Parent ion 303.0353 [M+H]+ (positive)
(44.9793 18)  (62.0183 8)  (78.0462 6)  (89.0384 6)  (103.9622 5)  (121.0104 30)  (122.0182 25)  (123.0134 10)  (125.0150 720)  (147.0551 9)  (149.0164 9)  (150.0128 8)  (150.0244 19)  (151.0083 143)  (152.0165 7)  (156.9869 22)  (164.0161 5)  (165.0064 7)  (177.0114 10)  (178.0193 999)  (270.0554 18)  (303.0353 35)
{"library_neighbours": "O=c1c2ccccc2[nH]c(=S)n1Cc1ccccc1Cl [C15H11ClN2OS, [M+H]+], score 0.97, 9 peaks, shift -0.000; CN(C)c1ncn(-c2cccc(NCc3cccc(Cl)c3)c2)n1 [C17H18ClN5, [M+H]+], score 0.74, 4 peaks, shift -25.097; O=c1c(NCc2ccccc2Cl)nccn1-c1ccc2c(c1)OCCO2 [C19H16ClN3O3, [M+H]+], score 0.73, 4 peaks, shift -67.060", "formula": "C15H11ClN2OS", "diagnostic_ions": "125.0150 = chlorobenzyl", "rdbe": "11", "smiles": "Clc1cccc(CSc2ccc(-c3ccco3)nn2)c1", "instrument": "Orbitrap ID-X", "collision_energy": "45% (normalized)"}
